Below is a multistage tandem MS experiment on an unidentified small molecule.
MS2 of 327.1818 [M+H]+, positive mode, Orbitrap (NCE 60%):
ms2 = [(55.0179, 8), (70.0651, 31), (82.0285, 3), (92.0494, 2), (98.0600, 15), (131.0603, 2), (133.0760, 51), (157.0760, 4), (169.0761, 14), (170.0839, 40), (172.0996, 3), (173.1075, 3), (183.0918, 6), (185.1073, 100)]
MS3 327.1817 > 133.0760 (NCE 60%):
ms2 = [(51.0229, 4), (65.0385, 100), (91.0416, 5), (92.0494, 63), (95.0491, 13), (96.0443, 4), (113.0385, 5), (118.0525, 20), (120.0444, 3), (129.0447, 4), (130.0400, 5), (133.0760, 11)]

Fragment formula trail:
C18H23N4O2+ -(C10H14N2O2)-> C8H9N2+
formula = C18H22N4O2
smiles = c1ccc2nc(C3CCCN3C(=O)C3CCCC(=O)N3)n(C)c2c1
